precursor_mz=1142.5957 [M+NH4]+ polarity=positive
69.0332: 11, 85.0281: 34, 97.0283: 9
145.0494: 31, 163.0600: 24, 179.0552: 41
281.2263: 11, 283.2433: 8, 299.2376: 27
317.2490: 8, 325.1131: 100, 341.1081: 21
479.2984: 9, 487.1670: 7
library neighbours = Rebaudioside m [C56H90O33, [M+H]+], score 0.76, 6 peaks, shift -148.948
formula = C53H88O25
fragments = 325.1131 C12H21O10+, 179.0552 C6H11O6+, 85.0281 C4H5O2+
class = Lipids and lipid-like molecules > Steroids and steroid derivatives > Steroidal glycosides
smiles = COC1CC(OC2CCC3(C)C(=CCC4C3CCC3(C)C(C(C)O)CCC43O)C2)OC(C)C1OC1OC(C)C(OC2OC(COC3OC(COC4OC(CO)C(O)C(O)C4O)C(O)C(O)C3O)C(O)C(O)C2O)C(OC)C1O
instrument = Orbitrap ID-X
collision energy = merged NCE 15/20/60
